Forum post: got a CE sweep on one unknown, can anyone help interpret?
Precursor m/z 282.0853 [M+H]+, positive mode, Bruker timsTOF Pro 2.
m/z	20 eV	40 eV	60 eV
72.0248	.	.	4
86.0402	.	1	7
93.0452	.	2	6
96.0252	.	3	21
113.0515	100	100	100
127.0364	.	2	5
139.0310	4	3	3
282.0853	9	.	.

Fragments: 113.0515 C5H6FN2+
Formula: C13H10F3N3O
Smiles: O=C(NCc1cc(F)ccc1F)Nc1ccncc1F
